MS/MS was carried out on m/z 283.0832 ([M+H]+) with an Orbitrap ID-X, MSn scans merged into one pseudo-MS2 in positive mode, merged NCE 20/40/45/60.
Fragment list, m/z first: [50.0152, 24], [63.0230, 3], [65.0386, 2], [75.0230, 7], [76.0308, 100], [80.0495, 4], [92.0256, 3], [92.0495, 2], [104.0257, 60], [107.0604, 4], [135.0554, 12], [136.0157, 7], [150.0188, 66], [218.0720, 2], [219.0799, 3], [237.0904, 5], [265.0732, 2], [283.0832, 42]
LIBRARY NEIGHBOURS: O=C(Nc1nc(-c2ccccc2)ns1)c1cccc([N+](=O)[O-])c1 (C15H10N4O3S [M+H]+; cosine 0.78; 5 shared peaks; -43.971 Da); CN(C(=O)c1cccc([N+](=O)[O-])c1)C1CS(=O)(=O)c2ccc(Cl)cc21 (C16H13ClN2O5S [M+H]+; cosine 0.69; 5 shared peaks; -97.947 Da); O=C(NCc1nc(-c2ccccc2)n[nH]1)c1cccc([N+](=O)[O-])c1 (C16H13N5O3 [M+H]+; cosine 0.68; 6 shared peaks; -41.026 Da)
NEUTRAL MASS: 282.0753
CANDIDATE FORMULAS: C7H16ClN6O2P (-0.6 ppm), C14H10N4O3 (+2.2 ppm), C10H15FO8 (+2.9 ppm); 17 CHNOPSFCl formulas within 5 ppm
FORMULA: C14H10N4O3
PRECURSOR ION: C14H11N4O3+
FRAGMENTS: 237.0904 C14H11N3O+; 150.0188 C7H4NO3+; 104.0257 C7H4O+; 76.0308 C6H4+; 75.0230 C6H3+
CLASS: Organoheterocyclic compounds > Benzimidazoles
SMILES: O=C(Nc1nc2ccccc2[nH]1)c1cccc([N+](=O)[O-])c1
